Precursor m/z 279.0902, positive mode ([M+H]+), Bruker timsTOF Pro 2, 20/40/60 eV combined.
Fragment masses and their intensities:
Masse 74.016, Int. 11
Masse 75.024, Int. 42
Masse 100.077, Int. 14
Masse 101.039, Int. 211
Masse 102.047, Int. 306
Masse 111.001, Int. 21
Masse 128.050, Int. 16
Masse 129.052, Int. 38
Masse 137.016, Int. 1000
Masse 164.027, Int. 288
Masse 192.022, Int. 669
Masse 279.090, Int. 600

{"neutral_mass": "278.0822", "fragments": "192.022 C10H7ClNO+; 164.027 C9H7ClN+; 75.024 C6H3+", "neutral_losses": "C4H9NO (morpholine) to 192.022", "formula": "C14H15ClN2O2", "rdbe": "8", "groups": "tertiary amine; benzene ring; morpholine; aryl chloride", "smiles": "C1COCCN1Cc1coc(-c2cccc(Cl)c2)n1"}
